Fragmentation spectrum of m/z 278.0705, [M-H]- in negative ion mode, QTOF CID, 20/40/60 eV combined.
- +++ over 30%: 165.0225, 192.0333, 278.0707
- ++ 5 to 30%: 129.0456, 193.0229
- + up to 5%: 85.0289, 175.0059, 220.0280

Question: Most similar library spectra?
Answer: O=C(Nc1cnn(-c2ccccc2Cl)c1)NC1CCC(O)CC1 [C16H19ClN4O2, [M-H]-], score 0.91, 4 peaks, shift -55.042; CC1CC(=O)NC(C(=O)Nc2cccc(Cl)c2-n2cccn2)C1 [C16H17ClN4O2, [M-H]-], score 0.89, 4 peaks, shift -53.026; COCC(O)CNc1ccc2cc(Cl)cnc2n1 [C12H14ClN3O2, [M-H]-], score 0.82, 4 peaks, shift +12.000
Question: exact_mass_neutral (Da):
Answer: 279.0775
Question: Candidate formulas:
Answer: C10H17NO6S (+0.4 ppm), C13H14ClN3O2 (+1.2 ppm), C12H19Cl2NO2 (-5.4 ppm); 32 CHNOPSFCl formulas within 10 ppm
Question: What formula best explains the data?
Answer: C13H14ClN3O2
Question: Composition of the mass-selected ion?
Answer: C13H13ClN3O2-
Question: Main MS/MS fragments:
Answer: 192.0333 C9H7ClN3-
Question: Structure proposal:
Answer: CC(C)(O)C(=O)Nc1cnn(-c2ccc(Cl)cc2)c1
Question: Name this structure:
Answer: N-[1-(4-chlorophenyl)-1H-pyrazol-4-yl]-2-hydroxy-2-methylpropanamide
